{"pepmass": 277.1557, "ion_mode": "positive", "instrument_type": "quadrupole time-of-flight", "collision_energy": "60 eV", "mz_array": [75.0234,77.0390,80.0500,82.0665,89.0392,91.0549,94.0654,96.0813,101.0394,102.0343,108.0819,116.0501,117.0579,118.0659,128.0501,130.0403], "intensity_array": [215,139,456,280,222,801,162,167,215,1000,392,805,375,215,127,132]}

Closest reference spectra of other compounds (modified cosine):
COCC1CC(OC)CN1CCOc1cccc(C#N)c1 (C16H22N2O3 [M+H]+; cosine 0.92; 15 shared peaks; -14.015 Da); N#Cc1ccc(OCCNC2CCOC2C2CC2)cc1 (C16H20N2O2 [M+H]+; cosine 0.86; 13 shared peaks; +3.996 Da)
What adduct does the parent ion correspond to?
[M+H]+
Anyone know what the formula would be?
C15H20N2O3
Determine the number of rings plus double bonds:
7
What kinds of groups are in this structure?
alcohol; methoxy; tertiary amine; nitrile; benzene ring; pyrrolidine
Output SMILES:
COC1CC(CO)N(CCOc2cccc(C#N)c2)C1
